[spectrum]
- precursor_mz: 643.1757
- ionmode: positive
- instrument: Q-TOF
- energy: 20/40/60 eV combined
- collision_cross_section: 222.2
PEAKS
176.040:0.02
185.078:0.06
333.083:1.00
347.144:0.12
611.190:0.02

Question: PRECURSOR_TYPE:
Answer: [2M+Na]+
Question: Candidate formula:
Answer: C15H13F3N2O2
Question: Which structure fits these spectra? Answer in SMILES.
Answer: O=C(CC(F)(F)F)NCc1ccc(Oc2ccccc2)nc1
